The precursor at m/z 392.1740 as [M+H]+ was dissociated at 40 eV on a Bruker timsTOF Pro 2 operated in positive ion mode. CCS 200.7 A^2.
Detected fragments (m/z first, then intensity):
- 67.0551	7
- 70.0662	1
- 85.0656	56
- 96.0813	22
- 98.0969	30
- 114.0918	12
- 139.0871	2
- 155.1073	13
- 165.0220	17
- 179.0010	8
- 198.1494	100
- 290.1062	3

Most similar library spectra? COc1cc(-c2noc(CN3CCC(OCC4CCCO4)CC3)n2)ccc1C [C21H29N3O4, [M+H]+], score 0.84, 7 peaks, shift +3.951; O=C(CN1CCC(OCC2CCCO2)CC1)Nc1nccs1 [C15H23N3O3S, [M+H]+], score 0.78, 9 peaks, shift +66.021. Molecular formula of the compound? C20H26ClN3O3. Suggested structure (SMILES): Clc1ccc(-c2noc(CCN3CCC(OCC4CCCO4)CC3)n2)cc1.
